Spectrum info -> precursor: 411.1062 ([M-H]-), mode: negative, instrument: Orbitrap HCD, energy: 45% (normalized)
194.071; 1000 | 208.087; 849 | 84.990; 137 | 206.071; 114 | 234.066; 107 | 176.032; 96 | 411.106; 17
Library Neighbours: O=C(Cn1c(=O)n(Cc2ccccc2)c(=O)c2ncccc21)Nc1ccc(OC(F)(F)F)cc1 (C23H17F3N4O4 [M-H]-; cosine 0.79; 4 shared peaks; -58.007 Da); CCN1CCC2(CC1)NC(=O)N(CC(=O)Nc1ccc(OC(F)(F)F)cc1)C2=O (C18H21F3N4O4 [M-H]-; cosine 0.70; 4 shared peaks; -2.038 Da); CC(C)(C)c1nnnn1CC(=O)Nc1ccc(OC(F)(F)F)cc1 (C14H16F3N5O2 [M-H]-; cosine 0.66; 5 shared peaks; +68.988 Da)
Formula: C21H15F3N4O2
Groups: amide, benzene ring, pyridine, imidazole, trifluoromethyl
Smiles: O=C(Cn1c(-c2ccccn2)nc2ccccc21)Nc1ccc(OC(F)(F)F)cc1
